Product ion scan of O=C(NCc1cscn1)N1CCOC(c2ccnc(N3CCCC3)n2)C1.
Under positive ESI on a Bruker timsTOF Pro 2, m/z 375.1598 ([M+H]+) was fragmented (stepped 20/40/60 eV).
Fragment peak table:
375.161   1000 C17H23N6O2S+; 261.135   383 C13H17N4O2+; 235.156   616 C12H19N4O+; 192.114   153 C10H14N3O+; 190.098   70 C10H12N3O+; 184.055   230 C7H10N3OS+; 164.119   261 C9H14N3+; 162.103   84 C9H12N3+; 150.067   57 C7H8N3O+; 141.013   121 C5H5N2OS+; 122.072   56 C6H8N3+; 98.007   452 C4H4NS+
